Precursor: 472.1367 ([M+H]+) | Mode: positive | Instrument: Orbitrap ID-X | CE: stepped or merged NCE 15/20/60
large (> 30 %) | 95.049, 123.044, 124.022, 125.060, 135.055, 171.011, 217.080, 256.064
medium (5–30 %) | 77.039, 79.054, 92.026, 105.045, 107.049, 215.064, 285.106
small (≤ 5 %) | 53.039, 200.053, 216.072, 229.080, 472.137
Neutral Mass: 471.1286
Precursor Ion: C23H26N3O4S2+
Diagnostic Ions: 77.039 = phenyl
Formula: C23H25N3O4S2
Rdbe: 13
Groups: amide; methoxy; aniline nitrogen; sulfonamide; benzene ring
Smiles: COc1ccc(S(=O)(=O)NCCCC(=O)Nc2ccc(Sc3ccc(N)cc3)cc2)cc1
Name: BI-6C9
